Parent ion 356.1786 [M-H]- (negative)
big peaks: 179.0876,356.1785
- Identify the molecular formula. C20H24FN3O2
- Product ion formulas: 179.0876 C11H12FO-
- Assigned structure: Cn1cc2c(n1)CCCC2NC(=O)C1(c2cccc(F)c2)CCOCC1
- Instrument: Bruker timsTOF Pro 2
- Energy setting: 20 eV
- CCS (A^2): 184.6
